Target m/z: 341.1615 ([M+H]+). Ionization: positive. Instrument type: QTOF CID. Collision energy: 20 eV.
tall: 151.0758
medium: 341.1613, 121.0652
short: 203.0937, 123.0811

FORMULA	C18H20N4O3
SMILES	COc1ccc(OC)c(CN(C)c2cc(-c3nc(C)no3)ccn2)c1
